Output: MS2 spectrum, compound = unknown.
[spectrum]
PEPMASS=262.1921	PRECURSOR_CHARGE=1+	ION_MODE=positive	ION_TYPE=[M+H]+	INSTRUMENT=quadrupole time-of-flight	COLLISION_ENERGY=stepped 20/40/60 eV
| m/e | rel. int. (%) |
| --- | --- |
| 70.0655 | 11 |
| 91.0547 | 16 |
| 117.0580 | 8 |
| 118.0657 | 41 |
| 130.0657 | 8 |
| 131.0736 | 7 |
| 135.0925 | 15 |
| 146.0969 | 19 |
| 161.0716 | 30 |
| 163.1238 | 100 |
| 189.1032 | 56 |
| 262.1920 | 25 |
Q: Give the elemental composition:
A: C15H23N3O
Q: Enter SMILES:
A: C1CN(C(=O)NC(C)CC)CC1Nc1ccccc1
